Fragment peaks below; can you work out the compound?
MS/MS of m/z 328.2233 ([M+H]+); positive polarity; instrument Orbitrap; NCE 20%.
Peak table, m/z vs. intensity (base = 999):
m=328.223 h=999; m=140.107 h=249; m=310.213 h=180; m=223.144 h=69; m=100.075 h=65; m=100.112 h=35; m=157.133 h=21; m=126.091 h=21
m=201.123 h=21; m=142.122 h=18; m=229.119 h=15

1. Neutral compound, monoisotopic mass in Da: 327.2158
2. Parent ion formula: C16H30N3O4+
3. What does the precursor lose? H2O (water) to 310.213
4. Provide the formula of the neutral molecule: C16H29N3O4
5. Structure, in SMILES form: CC1CCN(C(=O)C(=O)NCC(C)(O)CN2CCOCC2)CC1
